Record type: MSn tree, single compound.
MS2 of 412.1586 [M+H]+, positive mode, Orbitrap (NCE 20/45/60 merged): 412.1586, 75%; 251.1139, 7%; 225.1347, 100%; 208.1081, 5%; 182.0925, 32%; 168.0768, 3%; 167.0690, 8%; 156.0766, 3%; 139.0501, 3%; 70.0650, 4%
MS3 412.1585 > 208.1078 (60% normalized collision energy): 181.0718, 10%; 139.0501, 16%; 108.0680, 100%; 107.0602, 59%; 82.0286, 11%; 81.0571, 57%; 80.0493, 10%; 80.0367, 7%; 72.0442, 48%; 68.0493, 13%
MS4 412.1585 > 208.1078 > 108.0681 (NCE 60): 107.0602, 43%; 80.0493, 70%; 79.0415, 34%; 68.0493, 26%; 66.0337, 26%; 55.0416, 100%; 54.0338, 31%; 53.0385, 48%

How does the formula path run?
C18H21F3N5O3+ -(C8H7F3N2O)-> C10H14N3O2+ -(C4H6NO2)-> C6H8N2+
formula	C18H20F3N5O3
smiles	COc1cc(N2CCN(C(=O)Nc3cccc(C(F)(F)F)c3)CC2)nc(OC)n1
